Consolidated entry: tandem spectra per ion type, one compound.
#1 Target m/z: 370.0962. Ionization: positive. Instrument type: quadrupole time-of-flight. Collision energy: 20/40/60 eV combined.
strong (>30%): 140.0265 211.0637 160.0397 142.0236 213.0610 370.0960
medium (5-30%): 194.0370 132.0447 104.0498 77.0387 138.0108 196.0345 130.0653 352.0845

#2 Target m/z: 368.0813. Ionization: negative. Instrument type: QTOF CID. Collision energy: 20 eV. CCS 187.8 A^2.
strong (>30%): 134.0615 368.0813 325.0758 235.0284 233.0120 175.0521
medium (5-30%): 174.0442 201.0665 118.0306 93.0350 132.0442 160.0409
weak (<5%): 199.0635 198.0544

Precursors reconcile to 369.0889 from 370.0962 as [M+H]+; 369.0886 from 368.0813 as [M-H]-.
{"formula": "C19H16ClN3O3", "fragments": "from the [M+H]+ precursor, 211.0637 C10H12ClN2O+, 194.0370 C10H9ClNO+, 160.0397 C9H6NO2+, 140.0265 C7H7ClN+, 132.0447 C8H6NO+", "smiles": "O=C(Cc1noc2ccccc12)NC1CCN(c2ccc(Cl)cc2)C1=O"}
